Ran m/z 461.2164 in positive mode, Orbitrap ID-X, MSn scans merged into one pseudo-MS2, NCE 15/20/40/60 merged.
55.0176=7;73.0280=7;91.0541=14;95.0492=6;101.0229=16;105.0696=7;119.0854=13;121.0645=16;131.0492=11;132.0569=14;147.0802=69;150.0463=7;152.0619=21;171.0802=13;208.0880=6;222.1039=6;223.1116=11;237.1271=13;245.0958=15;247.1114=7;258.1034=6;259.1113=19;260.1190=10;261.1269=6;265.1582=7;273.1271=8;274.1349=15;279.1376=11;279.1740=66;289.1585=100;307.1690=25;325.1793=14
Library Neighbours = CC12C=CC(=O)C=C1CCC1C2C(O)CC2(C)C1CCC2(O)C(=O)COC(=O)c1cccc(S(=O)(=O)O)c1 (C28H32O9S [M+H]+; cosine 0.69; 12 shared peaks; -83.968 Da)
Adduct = [M+H]+
Neutral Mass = 460.2097
Formula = C25H32O8
Groups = carboxylic acid; ester; ketone; alcohol; steroid-type tetracycle
Name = Prednisolone hemisuccinate
Smiles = C1(=O)C=CC2(C)C(=C1)CCC1C2C(O)CC2(C)C1CCC2(O)C(=O)COC(=O)CCC(=O)O
